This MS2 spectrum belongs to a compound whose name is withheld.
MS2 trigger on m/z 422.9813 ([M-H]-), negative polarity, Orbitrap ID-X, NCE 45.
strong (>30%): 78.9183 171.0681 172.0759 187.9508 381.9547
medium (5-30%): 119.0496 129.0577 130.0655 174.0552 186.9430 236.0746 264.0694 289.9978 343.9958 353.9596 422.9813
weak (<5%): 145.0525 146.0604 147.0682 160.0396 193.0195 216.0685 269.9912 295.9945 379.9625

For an [M-H]- ion, the uncharged species has mass 422.9813 + 1.0073 = 423.9886 Da.
The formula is C17H14BrFN2O3S (-1.6 ppm, RDBE 11).
Assign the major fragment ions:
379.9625 C15H10BrFN2O2S-, loss of C2H3O
187.9508 C6H4BrFN-, loss of C11H9NO3S
172.0759 C11H10NO-, loss of C6H3BrFNO2S
171.0681 C11H9NO-, loss of C6H4BrFNO2S
130.0655 C9H8N-, loss of C8H5BrFNO3S
129.0577 C9H7N-, loss of C8H6BrFNO3S
78.9183 Br-, loss of C17H13FN2O3S; bromide
For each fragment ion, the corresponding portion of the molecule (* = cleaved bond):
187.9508 *Nc1ccc(Br)cc1F
172.0759 *c1ccc(-c2c(C)noc2C)cc1
171.0681 *c1ccc(-c2c(C)noc2C)cc1
Identity: N-(4-BROMO-2-FLUOROPHENYL)-4-(3,5-DIMETHYL-1,2-OXAZOL-4-YL)BENZENE-1-SULFONAMIDE, C17H14BrFN2O3S, structure c1c(Br)ccc(NS(=O)(=O)c2ccc(-c3c(C)noc3C)cc2)c1F.
